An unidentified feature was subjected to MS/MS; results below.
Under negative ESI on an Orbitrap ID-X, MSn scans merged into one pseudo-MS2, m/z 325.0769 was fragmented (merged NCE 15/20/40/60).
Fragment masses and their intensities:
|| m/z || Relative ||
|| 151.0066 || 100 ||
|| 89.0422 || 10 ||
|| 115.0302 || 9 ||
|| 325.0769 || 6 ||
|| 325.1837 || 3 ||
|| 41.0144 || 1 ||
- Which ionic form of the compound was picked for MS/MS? [M-H]-
- Identify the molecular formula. C14H19ClN2O3Si
- Proposed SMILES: C[Si](C)(C)CCOCn1ccc2c(Cl)c(C(=O)O)cnc21
